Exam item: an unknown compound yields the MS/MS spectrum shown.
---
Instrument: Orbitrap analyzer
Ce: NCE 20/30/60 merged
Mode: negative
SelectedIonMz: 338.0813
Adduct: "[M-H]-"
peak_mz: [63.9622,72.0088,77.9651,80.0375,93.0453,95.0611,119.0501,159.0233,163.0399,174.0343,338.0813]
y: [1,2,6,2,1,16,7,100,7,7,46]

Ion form [M-H]-; neutral M computed as 338.0813 + 1.0073 = 339.0886.
Mass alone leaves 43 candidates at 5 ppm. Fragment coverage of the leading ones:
C12H19F2N3O2S2 -0.3 ppm, 100%
C14H17N3O5S -0.9 ppm, 100%
C9H18ClN7O3S +1.6 ppm, 100%
Candidate C14H17N3O5S preferred (-0.9 ppm, RDBE 8); candidates such as C12H19F2N3O2S2 achieve the same coverage only with more heteroatom kinds.
Peak-by-peak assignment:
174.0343 C5H8N3O2S-, loss of C9H8O3
163.0399 C9H7O3-, loss of C5H9N3O2S
159.0233 C5H7N2O2S-, loss of C9H9NO3
119.0501 C8H7O-, loss of C6H9N3O4S
95.0611 C5H7N2-, loss of C9H9NO5S
77.9651 NO2S-, loss of C14H16N2O3
Annotation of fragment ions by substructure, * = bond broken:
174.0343 *NS(=O)(=O)c1cnn(C)c1C
163.0399 *C(Cc1ccc(O)cc1)C(=O)O
159.0233 *S(=O)(=O)c1cnn(C)c1C
119.0501 *C(*)Cc1ccc(O)cc1
Conclusion: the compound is O=C(O)C(Cc1ccc(O)cc1)NS(=O)(=O)c1cnn(C)c1C, formula C14H17N3O5S.
